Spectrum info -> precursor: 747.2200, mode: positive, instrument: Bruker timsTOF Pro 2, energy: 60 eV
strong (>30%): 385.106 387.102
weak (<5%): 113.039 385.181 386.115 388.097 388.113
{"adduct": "[2M+Na]+", "formula": "C17H19ClN4O3", "smiles": "C1c2c(C(N)=O)cnn2CCC1CNC(=O)c1ccc(Cl)cc1OC", "name": "5-{[(4-chloro-2-methoxyphenyl)formamido]methyl}-4H,5H,6H,7H-pyrazolo[1,5-a]pyridine-3-carboxamide"}
